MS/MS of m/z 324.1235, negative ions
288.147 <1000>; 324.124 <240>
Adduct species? [M+Cl]-
Which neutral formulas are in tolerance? C14H19N5O2 (+0.8 ppm), C9H22F3N5S (-2.4 ppm), C11H20FN5O3 (-3.2 ppm), C9H20ClN9 (+3.7 ppm); 7 CHNOPSFCl formulas within 5 ppm
Formula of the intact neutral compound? C14H19N5O2
Looking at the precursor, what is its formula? C14H19ClN5O2-
Peak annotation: 288.147 C14H18N5O2-
Neutral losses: ClH (hydrogen chloride) to 288.147
Best-matching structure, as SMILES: CC(C)(O)C(C)(C)NC(=O)c1ccc(-n2cncn2)nc1
Which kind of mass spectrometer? Orbitrap ID-X
Which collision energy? NCE 15%
